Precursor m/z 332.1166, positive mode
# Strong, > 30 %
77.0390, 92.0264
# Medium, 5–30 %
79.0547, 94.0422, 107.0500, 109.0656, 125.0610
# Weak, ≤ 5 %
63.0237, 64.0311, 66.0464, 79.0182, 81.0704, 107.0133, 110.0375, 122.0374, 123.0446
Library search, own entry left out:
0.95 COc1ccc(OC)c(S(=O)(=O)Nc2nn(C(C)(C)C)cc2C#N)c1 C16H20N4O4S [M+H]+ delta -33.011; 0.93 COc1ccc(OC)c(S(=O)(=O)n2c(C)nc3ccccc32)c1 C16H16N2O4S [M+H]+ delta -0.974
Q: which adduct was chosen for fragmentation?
[M+H]+
Formulas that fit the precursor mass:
C14H21NO6S (+1.1 ppm), C13H19FN3O4P (-1.2 ppm), C15H14F5N3 (-4.4 ppm), C11H23Cl2N3O4 (+8.3 ppm), C11H25NO6S2 (-9.1 ppm); 60 CHNOPSFCl formulas within 10 ppm
Predicted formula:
C14H21NO6S
Determine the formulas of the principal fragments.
125.0610 C7H9O2+, 123.0446 C7H7O2+, 109.0656 C7H9O+, 107.0500 C7H7O+, 94.0422 C6H6O+, 92.0264 C6H4O+, 79.0547 C6H7+, 77.0390 C6H5+
Precursor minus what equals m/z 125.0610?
C7H13NO4S
Functional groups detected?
ester, methoxy, sulfonamide, benzene ring
Elucidated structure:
CCOC(=O)C(C)N(C)S(=O)(=O)c1cc(OC)ccc1OC
Which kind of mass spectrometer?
Bruker timsTOF Pro 2
Collision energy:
60 eV
Collision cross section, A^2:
168.9
